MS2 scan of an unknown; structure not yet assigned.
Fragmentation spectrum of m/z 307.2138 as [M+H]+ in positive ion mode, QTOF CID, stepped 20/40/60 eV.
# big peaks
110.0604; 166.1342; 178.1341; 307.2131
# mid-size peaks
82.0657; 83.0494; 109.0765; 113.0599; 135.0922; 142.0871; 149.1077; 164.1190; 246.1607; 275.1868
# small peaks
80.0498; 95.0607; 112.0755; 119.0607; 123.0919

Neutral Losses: CH4O (methanol) to 275.1868
Formula: C16H26N4O2
Smiles: COCC1(C(=O)N2CCC(c3cc(C)n[nH]3)CC2)CCNC1
Name: 1-[3-(methoxymethyl)pyrrolidine-3-carbonyl]-4-(3-methyl-1H-pyrazol-5-yl)piperidine
